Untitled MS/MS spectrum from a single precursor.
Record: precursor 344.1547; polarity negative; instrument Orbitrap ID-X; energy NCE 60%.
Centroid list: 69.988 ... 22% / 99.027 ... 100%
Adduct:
[M-H]-
What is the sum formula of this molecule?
C17H23N5OS
Resolved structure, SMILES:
CCCc1nnsc1C(=O)NCC1CCN(c2ccncc2)CC1
